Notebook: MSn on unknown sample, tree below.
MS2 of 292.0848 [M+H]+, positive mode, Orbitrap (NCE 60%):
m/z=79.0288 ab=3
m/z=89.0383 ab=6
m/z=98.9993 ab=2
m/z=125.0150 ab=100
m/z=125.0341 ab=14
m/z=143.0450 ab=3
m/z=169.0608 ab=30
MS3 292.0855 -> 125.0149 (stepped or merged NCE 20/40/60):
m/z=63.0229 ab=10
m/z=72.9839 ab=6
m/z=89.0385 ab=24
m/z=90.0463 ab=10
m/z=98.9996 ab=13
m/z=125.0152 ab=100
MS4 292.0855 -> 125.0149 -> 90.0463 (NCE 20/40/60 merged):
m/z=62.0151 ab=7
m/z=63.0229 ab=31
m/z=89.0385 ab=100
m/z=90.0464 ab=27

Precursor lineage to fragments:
C14H15ClN3O2+ -(C7H9N3O2)-> C7H6Cl+ -(Cl)-> C7H6+
Give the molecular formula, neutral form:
C14H14ClN3O2
Annotated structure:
O=C(NCc1ccc(Cl)cc1)c1cn2c(n1)COCC2
